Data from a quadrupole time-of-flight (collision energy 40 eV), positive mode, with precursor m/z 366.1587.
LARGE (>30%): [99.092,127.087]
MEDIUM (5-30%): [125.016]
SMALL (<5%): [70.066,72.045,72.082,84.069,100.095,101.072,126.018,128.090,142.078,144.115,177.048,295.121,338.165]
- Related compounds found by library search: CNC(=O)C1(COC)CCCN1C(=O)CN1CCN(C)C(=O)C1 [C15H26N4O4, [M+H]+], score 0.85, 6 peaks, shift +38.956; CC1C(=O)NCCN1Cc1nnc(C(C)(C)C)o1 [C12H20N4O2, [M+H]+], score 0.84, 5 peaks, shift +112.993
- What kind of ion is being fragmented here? [M+H]+
- Chemical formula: C18H24ClN3O3
- Give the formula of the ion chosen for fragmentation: C18H25ClN3O3+
- Peak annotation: 127.087 C6H11N2O+, 125.016 C7H6Cl+, 99.092 C5H11N2+
- What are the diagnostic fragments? 125.016 = chlorobenzyl
- Which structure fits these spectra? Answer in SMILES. CN1CCN(CC(=O)NC2(Cc3ccc(Cl)cc3)CCOC2)CC1=O
